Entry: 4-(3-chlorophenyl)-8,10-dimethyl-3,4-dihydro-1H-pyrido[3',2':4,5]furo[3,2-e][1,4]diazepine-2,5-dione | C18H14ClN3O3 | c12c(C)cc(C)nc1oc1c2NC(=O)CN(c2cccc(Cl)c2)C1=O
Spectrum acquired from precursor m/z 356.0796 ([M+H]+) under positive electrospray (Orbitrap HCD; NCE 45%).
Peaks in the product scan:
m/z 124.075 (I 8)
m/z 138.010 (I 12) C7H5ClN+
m/z 140.026 (I 43) C7H7ClN+
m/z 148.075 (I 10) C9H10NO+
m/z 149.071 (I 35) C8H9N2O+
m/z 150.055 (I 9)
m/z 161.071 (I 28) C9H9N2O+
m/z 163.086 (I 15) C9H11N2O+
m/z 168.065 (I 11)
m/z 173.071 (I 6) C10H9N2O+
m/z 175.086 (I 60) C10H11N2O+
m/z 180.021 (I 16) C9H7ClNO+
m/z 189.065 (I 42) C10H9N2O2+
m/z 191.081 (I 25) C10H11N2O2+
m/z 201.065 (I 100) C11H9N2O2+
m/z 217.060 (I 42) C11H9N2O3+
m/z 219.076 (I 25) C11H11N2O3+
m/z 229.060 (I 9) C12H9N2O3+
m/z 230.068 (I 12)
m/z 356.079 (I 8) C18H15ClN3O3+
